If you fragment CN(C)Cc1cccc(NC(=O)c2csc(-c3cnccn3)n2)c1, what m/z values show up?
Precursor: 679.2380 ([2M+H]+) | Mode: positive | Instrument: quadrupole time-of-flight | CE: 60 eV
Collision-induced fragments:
tall [above 30% of base peak]: m/z 295.065
medium [5-30%]: m/z 296.060,146.071,124.112,122.098
CCS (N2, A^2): 251.2
